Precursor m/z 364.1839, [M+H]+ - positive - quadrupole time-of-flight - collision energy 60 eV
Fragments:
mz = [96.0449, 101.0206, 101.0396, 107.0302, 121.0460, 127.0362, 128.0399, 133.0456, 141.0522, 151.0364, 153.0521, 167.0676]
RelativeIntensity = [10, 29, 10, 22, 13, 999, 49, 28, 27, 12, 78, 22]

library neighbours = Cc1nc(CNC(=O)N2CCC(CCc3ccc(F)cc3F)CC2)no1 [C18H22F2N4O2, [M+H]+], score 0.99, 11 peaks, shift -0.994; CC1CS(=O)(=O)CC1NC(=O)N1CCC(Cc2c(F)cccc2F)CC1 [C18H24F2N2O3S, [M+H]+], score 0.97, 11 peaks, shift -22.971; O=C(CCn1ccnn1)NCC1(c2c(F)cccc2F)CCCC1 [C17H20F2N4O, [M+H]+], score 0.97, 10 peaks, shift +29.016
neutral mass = 363.1758
formula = C19H23F2N3O2
smiles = Cc1cc(CNC(=O)N2CCC(CCc3ccc(F)cc3F)CC2)no1
